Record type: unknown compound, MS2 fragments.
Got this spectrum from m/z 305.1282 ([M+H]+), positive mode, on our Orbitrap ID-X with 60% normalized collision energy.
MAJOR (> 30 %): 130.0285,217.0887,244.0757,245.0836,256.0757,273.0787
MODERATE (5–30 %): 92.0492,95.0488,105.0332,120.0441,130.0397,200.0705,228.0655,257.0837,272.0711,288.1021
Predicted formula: C19H16N2O2. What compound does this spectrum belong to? 2-{[(4-methoxy-1-naphthyl)methylene]amino}benzamide. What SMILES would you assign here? COc1ccc(C=Nc2ccccc2C(N)=O)c2ccccc12.
